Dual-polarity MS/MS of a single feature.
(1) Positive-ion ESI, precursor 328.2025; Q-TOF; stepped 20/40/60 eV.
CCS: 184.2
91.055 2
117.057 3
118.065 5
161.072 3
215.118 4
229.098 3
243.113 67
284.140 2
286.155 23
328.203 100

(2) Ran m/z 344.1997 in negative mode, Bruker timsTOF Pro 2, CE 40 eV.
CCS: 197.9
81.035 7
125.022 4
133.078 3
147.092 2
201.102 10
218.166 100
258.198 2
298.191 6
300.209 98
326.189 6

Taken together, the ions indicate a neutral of 345.2058 from 328.2025 as [M+H-H2O]+; 345.2070 from 344.1997 as [M-H]-.
Formula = C19H27N3O3
Fragments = from the [M-H]- precursor, 300.209 C18H26N3O-, 298.191 C18H24N3O-, 218.166 C13H20N3-, 201.102 C12H13N2O-, 81.035 C5H5O-
Smiles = CC(C)N1CCN(c2cccc(NC(=O)CC3(C(=O)O)CC3)c2)CC1
